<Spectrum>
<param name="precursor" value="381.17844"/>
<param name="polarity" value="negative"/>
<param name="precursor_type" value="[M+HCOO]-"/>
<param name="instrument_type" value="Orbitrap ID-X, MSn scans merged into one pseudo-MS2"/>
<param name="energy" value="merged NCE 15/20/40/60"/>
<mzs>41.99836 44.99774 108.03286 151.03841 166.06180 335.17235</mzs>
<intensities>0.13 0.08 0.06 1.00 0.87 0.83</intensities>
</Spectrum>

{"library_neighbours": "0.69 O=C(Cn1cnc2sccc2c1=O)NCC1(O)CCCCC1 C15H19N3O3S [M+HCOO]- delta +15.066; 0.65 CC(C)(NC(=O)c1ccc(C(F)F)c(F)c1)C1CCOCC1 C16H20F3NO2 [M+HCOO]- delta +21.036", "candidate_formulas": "C16H24N4O4 (+1.4 ppm), C11H25ClN8O2 (+4.0 ppm), C10H25N8O3P (+4.5 ppm); 14 CHNOPSFCl formulas within 5 ppm", "formula": "C16H24N4O4", "fragments": "335.17235 C16H23N4O4-; 166.06180 C7H8N3O2-; 151.03841 C6H5N3O2-; 108.03286 C5H4N2O-; 41.99836 CNO-", "smiles": "NC(=O)c1cc(NC(=O)NC2CC(C)(C)OC2(C)C)cnc1OC"}
